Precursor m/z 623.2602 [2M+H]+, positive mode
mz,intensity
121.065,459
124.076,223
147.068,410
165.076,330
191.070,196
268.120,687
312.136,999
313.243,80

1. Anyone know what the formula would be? C17H17N3O3
2. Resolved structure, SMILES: COc1cccc(Cc2noc(-c3noc4c3CCCC4)n2)c1
3. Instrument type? Bruker timsTOF Pro 2
4. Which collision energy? 40 eV
5. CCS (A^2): 230.9
